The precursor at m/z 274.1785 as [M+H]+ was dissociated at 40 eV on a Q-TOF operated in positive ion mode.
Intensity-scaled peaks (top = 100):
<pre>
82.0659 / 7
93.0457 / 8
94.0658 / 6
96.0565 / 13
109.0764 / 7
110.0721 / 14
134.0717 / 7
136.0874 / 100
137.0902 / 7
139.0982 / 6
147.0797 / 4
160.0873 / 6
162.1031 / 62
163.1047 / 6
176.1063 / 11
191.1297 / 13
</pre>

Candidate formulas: C10H20FN7O (-0.4 ppm), C12H23F4NO (-1.3 ppm), C13H19N7 (+3.8 ppm), C17H23NO2 (-6.1 ppm), C12H23N3O4 (+8.7 ppm); 9 CHNOPSFCl formulas within 10 ppm. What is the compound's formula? C13H19N7. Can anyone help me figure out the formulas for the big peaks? 191.1297 C10H15N4+, 176.1063 C9H12N4+, 162.1031 C9H12N3+, 136.0874 C7H10N3+, 110.0721 C5H8N3+, 96.0565 C4H6N3+, 93.0457 C5H5N2+, 82.0659 C5H8N+. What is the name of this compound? 5-methyl-2-{4-[(5-methyl-1H-1,2,4-triazol-3-yl)methyl]piperazin-1-yl}pyrimidine. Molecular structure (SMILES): Cc1cnc(N2CCN(Cc3n[nH]c(C)n3)CC2)nc1.
